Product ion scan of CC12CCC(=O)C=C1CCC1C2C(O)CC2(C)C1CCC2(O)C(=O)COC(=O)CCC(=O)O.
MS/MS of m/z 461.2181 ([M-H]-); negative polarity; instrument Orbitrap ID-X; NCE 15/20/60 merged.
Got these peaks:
(125.060) 19
(189.092) 6
(282.125) 35
(297.148) 22
(329.174) 4
(331.190) 100
(361.200) 9
(461.216) 3
